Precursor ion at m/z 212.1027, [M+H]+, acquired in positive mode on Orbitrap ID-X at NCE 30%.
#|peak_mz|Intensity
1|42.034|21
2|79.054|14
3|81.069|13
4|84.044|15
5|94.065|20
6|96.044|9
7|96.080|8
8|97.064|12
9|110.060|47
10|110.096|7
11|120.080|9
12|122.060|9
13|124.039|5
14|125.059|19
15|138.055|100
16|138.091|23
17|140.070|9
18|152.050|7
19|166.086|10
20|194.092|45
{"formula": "C9H13N3O3", "groups": "carboxylic acid", "smiles": "Cn1cc(C2OCCCC2C(=O)O)nn1"}
